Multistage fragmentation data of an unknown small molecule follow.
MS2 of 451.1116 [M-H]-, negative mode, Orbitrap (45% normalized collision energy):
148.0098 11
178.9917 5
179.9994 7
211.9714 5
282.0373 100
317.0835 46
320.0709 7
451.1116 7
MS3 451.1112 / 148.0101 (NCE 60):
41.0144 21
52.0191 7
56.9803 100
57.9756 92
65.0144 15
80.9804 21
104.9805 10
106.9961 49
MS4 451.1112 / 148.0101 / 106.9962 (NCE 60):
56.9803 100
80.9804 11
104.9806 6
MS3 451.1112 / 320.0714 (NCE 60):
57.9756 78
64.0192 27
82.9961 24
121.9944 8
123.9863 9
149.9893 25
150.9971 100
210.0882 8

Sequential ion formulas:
C19H23N4O5S2-, minus C12H19N2O5S gives C7H4N2S-, minus CHN2 gives C6H3S-
Formula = C19H24N4O5S2
Smiles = c12ccc(S(=O)(=O)N3CCCC3)cc1sc(NC(=O)C1CC(=O)N(CCOC)C1)n2
